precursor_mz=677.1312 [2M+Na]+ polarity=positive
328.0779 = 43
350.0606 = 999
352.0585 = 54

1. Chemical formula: C13H17N3O3S2
2. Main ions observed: 350.0606 C13H17N3NaO3S2+
3. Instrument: Bruker timsTOF Pro 2
4. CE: 20 eV
5. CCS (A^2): 247.4
